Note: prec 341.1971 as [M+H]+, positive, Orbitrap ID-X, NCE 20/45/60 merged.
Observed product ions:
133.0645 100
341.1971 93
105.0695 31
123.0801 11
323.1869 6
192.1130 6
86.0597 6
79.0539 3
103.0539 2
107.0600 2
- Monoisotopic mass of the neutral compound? 340.1899
- What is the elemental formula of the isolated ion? C19H25N4O2+
- Formula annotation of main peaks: 323.1869 C19H23N4O+, 133.0645 C9H9O+, 105.0695 C8H9+
- Looking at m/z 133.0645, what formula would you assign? C9H9O+
- Neutral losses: H2O (water) to 323.1869
- What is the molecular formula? C19H24N4O2
- DBE: 10
- What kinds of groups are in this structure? amide, aniline nitrogen, benzene ring, morpholine, pyrimidine
- What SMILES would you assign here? Cc1ccc(C)c(C(=O)NCc2nc(C)cc(N3CCOCC3)n2)c1
